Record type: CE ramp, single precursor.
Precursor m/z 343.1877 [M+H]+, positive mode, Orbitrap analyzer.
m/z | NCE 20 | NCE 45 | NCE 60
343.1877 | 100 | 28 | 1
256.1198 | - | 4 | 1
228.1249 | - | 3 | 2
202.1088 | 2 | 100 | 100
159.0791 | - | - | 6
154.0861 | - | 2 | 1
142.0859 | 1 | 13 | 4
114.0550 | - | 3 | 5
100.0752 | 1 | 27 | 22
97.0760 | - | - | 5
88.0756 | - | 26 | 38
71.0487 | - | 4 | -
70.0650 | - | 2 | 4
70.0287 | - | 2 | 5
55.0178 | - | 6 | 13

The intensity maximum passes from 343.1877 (C17H23N6O2+) at low energy to 202.1088 (C10H12N5+) at high energy.
1. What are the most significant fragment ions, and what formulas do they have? 202.1088 C10H12N5+; 142.0859 C7H12NO2+; 100.0752 C5H10NO+; 88.0756 C4H10NO+; 55.0178 C3H3O+
2. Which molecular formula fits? C17H22N6O2
3. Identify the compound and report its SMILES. Cc1cc(C)n(-c2cc(N3CC(C(=O)N4CCOCC4)C3)ncn2)n1
